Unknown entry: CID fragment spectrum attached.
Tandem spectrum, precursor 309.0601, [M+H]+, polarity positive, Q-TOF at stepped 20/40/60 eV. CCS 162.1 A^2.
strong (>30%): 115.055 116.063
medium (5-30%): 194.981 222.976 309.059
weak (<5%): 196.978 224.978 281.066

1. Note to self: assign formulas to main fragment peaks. 194.981 C9H8Br+; 116.063 C9H8+; 115.055 C9H7+
2. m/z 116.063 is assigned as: C9H8+
3. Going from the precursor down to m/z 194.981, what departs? C5H10N2O
4. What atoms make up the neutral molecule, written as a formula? C14H17BrN2O
5. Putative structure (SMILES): NC1CCN(C(=O)C2(c3cccc(Br)c3)CC2)C1
